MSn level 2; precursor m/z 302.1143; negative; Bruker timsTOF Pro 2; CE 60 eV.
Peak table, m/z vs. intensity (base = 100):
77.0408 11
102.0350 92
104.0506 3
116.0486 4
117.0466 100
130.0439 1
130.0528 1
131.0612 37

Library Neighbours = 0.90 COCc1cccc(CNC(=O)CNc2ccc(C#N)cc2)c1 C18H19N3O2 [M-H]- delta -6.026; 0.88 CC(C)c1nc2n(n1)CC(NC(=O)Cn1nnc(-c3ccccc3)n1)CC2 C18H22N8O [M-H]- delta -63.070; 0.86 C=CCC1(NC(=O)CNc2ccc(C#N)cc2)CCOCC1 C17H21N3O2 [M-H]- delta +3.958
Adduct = [M-H]-
Neutral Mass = 303.1219
Formula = C15H17N3O4
Fragments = 131.0612 C8H7N2-, 117.0466 C7H5N2-, 102.0350 C7H4N-
Smiles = O=C(O)CC1CN(C(=O)Cn2ncc3ccccc32)CCO1
